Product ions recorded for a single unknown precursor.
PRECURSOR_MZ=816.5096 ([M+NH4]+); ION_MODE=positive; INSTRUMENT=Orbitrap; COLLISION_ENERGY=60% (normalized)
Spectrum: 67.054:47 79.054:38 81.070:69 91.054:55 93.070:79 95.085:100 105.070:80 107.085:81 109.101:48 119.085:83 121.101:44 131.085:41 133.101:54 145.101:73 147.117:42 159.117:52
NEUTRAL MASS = 798.4766
PRECURSOR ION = C42H74NO14+
FRAGMENTS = 145.101 C11H13+, 119.085 C9H11+, 107.085 C8H11+, 105.070 C8H9+, 95.085 C7H11+, 93.070 C7H9+, 91.054 C7H7+, 81.070 C6H9+
FORMULA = C42H70O14
RDBE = 8
CLASS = Steroidal glycosides
GROUPS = alcohol; glycoside; steroid-type tetracycle
SMILES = C(O)C1OC(OC2CC(O)C34CC35CCC3(C)C(C(CO)CCC=C(C)COC6OC(CO)C(O)C(O)C6O)CCC3(C)C5CCC4C2(C)C)C(O)C(O)C1O
